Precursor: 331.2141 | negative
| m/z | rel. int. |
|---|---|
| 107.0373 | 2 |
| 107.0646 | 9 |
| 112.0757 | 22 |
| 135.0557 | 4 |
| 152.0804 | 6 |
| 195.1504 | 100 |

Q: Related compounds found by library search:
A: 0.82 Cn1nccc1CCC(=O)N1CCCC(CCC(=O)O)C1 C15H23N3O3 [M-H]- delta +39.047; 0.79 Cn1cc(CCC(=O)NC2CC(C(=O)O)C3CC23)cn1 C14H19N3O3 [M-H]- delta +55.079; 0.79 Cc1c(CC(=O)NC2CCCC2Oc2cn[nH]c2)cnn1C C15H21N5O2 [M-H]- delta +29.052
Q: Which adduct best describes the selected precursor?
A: [M-H]-
Q: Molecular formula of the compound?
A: C18H28N4O2
Q: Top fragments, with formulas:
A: 195.1504 C11H19N2O-, 152.0804 C7H10N3O-, 112.0757 C6H10NO-
Q: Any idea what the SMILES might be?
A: Cc1n[nH]c(C)c1CC(=O)N1CCCC(NC(=O)C2CCCC2)C1
Q: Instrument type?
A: Bruker timsTOF Pro 2
Q: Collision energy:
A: 40 eV
Q: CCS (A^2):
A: 178.6
